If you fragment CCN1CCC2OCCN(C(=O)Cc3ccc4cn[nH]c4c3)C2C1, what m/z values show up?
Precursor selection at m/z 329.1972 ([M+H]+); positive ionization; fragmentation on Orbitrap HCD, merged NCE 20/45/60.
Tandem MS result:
[
(56.0493,27) [C3H6N+]
(58.0649,79) [C3H8N+]
(82.0648,86) [C5H8N+]
(84.0805,47) [C5H10N+]
(98.0961,89) [C6H12N+]
(100.0754,72) [C5H10NO+]
(108.0805,27) [C7H10N+]
(110.0962,397) [C7H12N+]
(112.1119,32) [C7H14N+]
(114.0911,81) [C6H12NO+]
(128.1068,32) [C7H14NO+]
(131.0601,658) [C8H7N2+]
(159.0551,46) [C9H7N2O+]
(171.1491,179) [C9H19N2O+]
(202.0974,158) [C11H12N3O+]
(329.1968,1000) [C18H25N4O2+]
]
